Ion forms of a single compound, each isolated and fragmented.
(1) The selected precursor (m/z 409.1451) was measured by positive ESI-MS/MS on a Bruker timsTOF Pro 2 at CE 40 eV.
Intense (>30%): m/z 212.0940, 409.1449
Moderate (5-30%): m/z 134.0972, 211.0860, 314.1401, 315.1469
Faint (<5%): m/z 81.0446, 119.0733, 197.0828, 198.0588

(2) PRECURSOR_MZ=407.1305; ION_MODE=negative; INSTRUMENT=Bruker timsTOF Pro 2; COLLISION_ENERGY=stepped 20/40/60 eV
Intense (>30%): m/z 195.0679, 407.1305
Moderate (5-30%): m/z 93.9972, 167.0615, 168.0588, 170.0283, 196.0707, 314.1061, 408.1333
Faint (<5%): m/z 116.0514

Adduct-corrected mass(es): 408.1378 from 409.1451 as [M+H]+; 408.1378 from 407.1305 as [M-H]-.
Q: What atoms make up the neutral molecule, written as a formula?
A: C20H20N6O2S
Q: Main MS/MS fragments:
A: from the [M+H]+ precursor, 315.1469 C19H17N5+; 314.1401 C19H16N5+; 212.0940 C11H10N5+; 197.0828 C11H9N4+
Q: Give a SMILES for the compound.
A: CNS(=O)(=O)c1ccc(C(C)Nc2ccc3nnc(-c4ccccc4)n3n2)cc1
